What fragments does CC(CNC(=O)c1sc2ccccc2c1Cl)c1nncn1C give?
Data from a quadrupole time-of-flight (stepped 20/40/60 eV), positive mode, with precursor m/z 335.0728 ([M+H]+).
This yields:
194.9675 100 C9H4ClOS+
335.0737 98 C15H16ClN4OS+
124.0879 57 C6H10N3+
166.9723 47 C8H4ClS+
123.0004 14
317.0628 10 C15H14ClN4S+
132.0035 8 C8H4S+
167.0933 3 C7H11N4O+
110.0721 2 C5H8N3+
